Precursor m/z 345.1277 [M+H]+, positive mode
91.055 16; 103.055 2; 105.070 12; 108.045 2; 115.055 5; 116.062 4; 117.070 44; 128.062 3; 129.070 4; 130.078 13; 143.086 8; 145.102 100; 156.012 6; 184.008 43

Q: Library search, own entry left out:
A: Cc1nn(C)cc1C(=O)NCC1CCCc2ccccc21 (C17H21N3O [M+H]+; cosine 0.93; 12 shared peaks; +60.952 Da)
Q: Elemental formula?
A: C18H20N2O3S
Q: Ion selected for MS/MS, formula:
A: C18H21N2O3S+
Q: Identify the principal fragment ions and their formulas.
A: 184.008 C7H6NO3S+, 145.102 C11H13+, 130.078 C10H10+, 117.070 C9H9+, 91.055 C7H7+
Q: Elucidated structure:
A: NS(=O)(=O)c1cccc(C(=O)NCC2CCCc3ccccc32)c1
Q: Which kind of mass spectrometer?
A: Bruker timsTOF Pro 2
Q: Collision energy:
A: 40 eV
Q: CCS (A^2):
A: 181.7
